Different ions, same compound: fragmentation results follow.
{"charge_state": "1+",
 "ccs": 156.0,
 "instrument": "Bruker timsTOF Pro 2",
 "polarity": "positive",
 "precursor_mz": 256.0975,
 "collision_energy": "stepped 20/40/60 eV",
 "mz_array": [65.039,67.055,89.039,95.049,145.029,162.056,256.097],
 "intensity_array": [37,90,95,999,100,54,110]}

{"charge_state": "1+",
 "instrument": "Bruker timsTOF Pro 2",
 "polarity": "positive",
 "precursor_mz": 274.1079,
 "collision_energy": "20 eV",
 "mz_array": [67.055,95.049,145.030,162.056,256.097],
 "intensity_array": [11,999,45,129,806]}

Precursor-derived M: 273.1008 from 256.0975 as [M+H-H2O]+; 273.1006 from 274.1079 as [M+H]+.
formula: C15H15NO4
fragments: from the [M+H-H2O]+ precursor, 162.056 C9H8NO2+; 145.029 C9H5O2+; 95.049 C6H7O+; 89.039 C7H5+; 67.055 C5H7+
smiles: O=C(NC1CCCC1C(=O)O)c1cc2ccccc2o1
